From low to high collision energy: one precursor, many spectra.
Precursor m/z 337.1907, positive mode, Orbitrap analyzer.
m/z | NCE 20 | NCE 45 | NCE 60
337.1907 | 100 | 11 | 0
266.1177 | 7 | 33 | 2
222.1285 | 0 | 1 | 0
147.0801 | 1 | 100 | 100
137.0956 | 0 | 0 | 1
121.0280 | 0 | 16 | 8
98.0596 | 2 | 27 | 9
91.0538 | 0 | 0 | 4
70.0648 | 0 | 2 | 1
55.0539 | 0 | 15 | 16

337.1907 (C21H25N2O2+) dominates at low energy and 147.0801 (C10H11O+) at high energy.
Which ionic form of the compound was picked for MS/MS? [M+H]+
Which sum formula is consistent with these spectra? C21H24N2O2
Give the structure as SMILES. CC(C)c1ccc(C(=O)Nc2ccc(C(=O)N3CCCC3)cc2)cc1
